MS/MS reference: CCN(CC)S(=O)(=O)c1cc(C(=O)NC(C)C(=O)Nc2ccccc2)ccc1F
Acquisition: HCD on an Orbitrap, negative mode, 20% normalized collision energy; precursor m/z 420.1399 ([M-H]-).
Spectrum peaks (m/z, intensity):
+++ (>30%): 420.1404 [C20H23FN3O4S-] | ++ (5-30%): 327.0820 [C14H16FN2O4S-] 189.0665 [C10H9N2O2-] | + (<5%): 301.1018
